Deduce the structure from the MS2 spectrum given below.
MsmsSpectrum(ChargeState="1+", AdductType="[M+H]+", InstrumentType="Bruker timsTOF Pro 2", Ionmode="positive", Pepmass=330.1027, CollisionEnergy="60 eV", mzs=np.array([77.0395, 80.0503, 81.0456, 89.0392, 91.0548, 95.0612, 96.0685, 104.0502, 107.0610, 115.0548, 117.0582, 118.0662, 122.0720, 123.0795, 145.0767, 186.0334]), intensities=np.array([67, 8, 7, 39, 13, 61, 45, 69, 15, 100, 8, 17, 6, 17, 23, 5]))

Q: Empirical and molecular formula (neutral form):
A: C15H15N5O2S
Q: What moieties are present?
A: aniline nitrogen, sulfonamide, benzene ring, pyrazole, pyrimidine
Q: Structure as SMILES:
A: Cc1cc(C)nc(NS(=O)(=O)c2cnn(-c3ccccc3)c2)n1
Q: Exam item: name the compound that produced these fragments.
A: N-(4,6-dimethylpyrimidin-2-yl)-1-phenyl-1H-pyrazole-4-sulfonamide
